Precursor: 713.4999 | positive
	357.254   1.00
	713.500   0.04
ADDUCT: [2M+H]+
FORMULA: C22H32N2O2
FRAGMENTS: 357.254 C22H33N2O2+
INSTRUMENT: Bruker timsTOF Pro 2
COLLISION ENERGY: 20 eV
CCS: 285.2
